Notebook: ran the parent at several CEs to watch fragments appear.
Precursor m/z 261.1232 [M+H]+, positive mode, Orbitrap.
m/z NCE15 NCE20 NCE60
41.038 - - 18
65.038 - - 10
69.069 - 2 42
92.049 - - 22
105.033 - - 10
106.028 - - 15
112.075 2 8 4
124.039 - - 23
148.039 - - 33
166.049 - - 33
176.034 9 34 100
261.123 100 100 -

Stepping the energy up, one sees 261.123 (C14H17N2O3+) lose its lead to 176.034 (C9H6NO3+).
Q: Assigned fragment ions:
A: 176.034 C9H6NO3+; 148.039 C8H6NO2+; 106.028 C6H4NO+; 105.033 C7H5O+; 92.049 C6H6N+; 69.069 C5H9+; 41.038 C3H5+
Q: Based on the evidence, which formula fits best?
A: C14H16N2O3
Q: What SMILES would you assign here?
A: O=C1COc2ccc(C(=O)N3CCCCC3)cc2N1
